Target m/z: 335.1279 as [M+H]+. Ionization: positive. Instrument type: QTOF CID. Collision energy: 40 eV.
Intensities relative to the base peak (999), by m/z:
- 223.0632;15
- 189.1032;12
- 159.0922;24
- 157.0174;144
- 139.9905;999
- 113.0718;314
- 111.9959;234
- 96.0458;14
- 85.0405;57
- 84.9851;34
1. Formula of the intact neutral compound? C16H19ClN4O2
2. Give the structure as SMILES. CCn1cc(OC2CCCC2NC(=O)c2ccncc2Cl)cn1
3. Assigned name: 3-chloro-N-[(1S,2R)-2-[(1-ethyl-1H-pyrazol-4-yl)oxy]cyclopentyl]pyridine-4-carboxamide
